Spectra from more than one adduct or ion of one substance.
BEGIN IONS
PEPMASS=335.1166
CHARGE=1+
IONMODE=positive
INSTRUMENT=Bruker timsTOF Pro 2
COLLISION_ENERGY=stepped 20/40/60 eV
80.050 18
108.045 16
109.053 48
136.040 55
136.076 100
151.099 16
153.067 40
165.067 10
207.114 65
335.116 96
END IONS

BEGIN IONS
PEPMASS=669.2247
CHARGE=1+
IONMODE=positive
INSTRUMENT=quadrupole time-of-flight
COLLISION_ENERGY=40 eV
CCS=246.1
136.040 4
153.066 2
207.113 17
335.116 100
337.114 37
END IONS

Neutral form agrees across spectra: 334.1093 from 335.1166 as [M+H]+, 334.1087 from 669.2247 as [2M+H]+.
State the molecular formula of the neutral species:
C17H19ClN2O3
Exercise: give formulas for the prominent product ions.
from the [2M+H]+ precursor, 335.116 C17H20ClN2O3+, 207.113 C11H15N2O2+, 136.040 C7H6NO2+
Record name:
N-[2-(2-chlorophenoxy)butyl]-1-methyl-2-oxo-1,2-dihydropyridine-4-carboxamide
SMILES:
CCC(CNC(=O)c1ccn(C)c(=O)c1)Oc1ccccc1Cl
